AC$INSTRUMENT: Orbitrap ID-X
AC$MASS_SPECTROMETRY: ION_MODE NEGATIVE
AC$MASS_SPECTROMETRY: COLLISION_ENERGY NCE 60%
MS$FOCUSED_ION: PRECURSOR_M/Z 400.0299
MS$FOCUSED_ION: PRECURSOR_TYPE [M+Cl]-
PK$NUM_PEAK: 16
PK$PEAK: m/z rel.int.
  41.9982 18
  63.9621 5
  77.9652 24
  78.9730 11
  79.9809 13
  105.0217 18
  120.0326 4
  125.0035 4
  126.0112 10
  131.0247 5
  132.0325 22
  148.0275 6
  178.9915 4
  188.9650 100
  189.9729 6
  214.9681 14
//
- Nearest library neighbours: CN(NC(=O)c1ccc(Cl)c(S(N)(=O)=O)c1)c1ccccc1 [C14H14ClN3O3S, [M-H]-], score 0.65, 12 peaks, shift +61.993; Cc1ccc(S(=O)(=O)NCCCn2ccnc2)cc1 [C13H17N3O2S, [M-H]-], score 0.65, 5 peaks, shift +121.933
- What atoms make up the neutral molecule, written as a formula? C16H16ClN3O3S
- Which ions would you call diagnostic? 41.9982 = cyanate
- Tentative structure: CC1Cc2ccccc2N1NC(=O)c1ccc(Cl)c(S(N)(=O)=O)c1
- Name: Indapamide
